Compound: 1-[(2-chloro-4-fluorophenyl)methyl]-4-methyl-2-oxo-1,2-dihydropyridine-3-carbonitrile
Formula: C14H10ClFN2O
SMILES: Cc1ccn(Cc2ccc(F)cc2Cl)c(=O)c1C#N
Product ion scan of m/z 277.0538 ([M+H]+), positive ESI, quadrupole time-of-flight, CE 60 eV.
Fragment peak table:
83.0297  123 | 107.0296  545 C7H4F+
108.0370  404 C7H5F+ | 116.9908  180
123.0003  39 | 143.0062  999 C7H5ClF+
